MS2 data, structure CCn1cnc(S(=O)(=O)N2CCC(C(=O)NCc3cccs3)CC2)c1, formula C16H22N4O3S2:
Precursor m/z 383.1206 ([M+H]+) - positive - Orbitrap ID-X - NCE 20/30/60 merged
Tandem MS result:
strong (>30%): 97.0103 383.1200
medium (5-30%): 97.0758 177.0324 188.0485 242.0960 270.0909 285.1017
weak (<5%): 53.0383 82.0646 127.0320 143.0269 193.0794
